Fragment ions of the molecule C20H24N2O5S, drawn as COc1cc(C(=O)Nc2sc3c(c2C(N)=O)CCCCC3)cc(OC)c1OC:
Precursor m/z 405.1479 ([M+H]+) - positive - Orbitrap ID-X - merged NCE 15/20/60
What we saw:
79.0541,4 / 81.0698,2 / 109.0647,3 C7H9O+ / 122.0361,2 C7H6O2+ / 124.0518,3 C7H8O2+ / 139.0753,8 C8H11O2+ / 152.0468,10 C8H8O3+ / 167.0704,6 C9H11O3+ / 185.0808,5 / 195.0652,88 C10H11O4+ / 388.1208,100 C20H22NO5S+.
